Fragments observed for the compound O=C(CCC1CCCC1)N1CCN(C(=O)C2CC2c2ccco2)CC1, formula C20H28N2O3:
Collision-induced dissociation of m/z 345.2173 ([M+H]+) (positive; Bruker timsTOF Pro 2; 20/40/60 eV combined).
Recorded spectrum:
77.039 45 C6H5+
79.055 71 C6H7+
87.092 55 C4H11N2+
107.050 46 C7H7O+
135.044 81 C8H7O2+
211.181 50 C12H23N2O+
221.129 100 C12H17N2O2+
345.217 31 C20H29N2O3+
CCS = 189.6
